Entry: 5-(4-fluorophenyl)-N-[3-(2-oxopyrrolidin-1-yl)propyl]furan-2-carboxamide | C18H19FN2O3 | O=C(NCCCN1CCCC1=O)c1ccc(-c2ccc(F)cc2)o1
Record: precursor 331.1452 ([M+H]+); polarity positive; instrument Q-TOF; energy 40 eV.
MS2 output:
above 30% of base peak: 98.060 [C5H8NO+]	126.092 [C7H12NO+]	133.045 [C9H6F+]	189.035 [C11H6FO2+]
5-30%: 70.065 [C4H8N+]	125.108 [C7H13N2+]	169.098
below 5%: 246.092 [C14H13FNO2+]
Ion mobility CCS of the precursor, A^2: 182.3
